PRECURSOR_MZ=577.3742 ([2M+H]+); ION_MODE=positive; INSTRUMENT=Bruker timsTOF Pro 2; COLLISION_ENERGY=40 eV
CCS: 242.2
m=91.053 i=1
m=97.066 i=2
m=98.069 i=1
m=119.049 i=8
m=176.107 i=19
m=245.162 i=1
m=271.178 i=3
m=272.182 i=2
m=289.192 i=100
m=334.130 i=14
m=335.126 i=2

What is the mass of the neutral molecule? 288.1838
Identify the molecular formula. C17H24N2O2
Elemental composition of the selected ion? C34H49N4O4+
Assigned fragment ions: 289.192 C17H25N2O2+; 176.107 C11H14NO+; 119.049 C8H7O+
Structure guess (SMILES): CCCNC(=O)c1cccc(CNC2CC3CCC2O3)c1
